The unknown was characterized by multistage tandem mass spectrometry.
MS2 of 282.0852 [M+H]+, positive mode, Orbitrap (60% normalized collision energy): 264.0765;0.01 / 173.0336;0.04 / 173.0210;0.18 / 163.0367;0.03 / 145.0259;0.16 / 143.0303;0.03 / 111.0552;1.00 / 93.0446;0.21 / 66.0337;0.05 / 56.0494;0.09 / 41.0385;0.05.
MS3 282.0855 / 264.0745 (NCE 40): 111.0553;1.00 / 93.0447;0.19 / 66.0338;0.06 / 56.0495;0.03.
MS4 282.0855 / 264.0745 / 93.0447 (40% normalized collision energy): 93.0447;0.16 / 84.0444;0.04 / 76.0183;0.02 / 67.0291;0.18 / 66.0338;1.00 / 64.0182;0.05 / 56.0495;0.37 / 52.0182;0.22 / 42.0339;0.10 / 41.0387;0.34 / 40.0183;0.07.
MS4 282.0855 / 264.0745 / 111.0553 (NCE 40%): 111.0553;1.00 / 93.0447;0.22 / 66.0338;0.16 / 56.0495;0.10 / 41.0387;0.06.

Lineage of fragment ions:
C13H11F3N3O+, minus H2O gives C13H9F3N3+, minus C8H4F3N gives C5H5N2+
Question: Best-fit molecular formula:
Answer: C13H10F3N3O
Question: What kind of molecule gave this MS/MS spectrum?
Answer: Trifluoromethylbenzenes
Question: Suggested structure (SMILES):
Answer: Nc1ccc(NC(=O)c2ccc(C(F)(F)F)cc2)nc1
Question: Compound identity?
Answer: TFAP
